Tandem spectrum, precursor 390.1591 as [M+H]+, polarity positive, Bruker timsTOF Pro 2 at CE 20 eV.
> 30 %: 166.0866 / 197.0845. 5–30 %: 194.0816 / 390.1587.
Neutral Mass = 389.1506
Candidate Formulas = C16H25F2N5S2 (-0.3 ppm), C12H26Cl2FN7O2 (+2.4 ppm), C20H24ClN3O3 (+3.1 ppm), C15H21F6N3O2 (-5.1 ppm), C12H29FN5O2PS2 (+8.7 ppm); 104 CHNOPSFCl formulas within 10 ppm
Formula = C20H24ClN3O3
Smiles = CC(C)C(NC(=O)c1ccco1)C(=O)N1CCCN(C)c2ccc(Cl)cc21
